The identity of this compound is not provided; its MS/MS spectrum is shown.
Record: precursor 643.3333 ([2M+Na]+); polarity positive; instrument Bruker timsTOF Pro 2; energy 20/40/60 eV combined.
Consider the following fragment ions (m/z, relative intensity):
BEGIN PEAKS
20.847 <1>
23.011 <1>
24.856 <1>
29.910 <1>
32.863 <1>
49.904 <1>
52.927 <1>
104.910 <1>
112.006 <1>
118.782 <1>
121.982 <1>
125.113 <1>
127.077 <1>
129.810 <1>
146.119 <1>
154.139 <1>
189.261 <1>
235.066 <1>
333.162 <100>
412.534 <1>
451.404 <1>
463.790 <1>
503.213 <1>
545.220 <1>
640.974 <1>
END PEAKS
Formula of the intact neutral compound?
C16H26N2O2S
Name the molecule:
1-[4-(ethanesulfonyl)phenyl]-4-(2-methylpropyl)piperazine
Structure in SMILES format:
CCS(=O)(=O)c1ccc(N2CCN(CC(C)C)CC2)cc1
